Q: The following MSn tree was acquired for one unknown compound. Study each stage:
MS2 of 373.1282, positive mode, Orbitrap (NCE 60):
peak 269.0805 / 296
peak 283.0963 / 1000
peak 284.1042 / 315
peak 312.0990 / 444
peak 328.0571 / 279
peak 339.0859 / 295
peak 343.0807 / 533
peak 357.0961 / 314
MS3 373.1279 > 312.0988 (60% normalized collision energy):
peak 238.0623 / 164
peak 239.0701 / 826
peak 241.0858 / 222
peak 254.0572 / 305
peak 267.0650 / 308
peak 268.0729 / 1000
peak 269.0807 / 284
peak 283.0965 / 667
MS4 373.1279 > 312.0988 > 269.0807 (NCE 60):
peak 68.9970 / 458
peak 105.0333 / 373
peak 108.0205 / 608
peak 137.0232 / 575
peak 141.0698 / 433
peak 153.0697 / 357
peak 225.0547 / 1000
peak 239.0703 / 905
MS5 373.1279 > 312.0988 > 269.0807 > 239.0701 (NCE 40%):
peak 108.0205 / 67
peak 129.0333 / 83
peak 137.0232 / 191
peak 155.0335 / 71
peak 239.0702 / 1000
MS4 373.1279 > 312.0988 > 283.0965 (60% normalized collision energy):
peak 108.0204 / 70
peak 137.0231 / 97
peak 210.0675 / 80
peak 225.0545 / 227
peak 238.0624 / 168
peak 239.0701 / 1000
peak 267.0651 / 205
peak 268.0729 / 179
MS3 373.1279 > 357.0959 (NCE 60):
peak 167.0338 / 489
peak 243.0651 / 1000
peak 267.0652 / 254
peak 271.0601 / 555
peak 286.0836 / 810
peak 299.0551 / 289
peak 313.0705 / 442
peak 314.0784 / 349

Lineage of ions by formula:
C20H21O7+ -(C2H5O2)-> C18H16O5+ -(C2H3O)-> C16H13O4+ -(CH2O)-> C15H11O3+
C20H21O7+ -(C2H5O2)-> C18H16O5+ -(CHO)-> C17H15O4+
C20H21O7+ -(CH4)-> C19H17O7+
{"adduct": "[M+H]+", "formula": "C20H20O7", "np_class": "Shikimates and Phenylpropanoids > Flavonoids", "smiles": "COc1cc(OC)c2c(=O)cc(-c3cc(OC)c(OC)c(OC)c3)oc2c1", "name": "5,7,3',4',5'-Pentamethoxyflavone"}
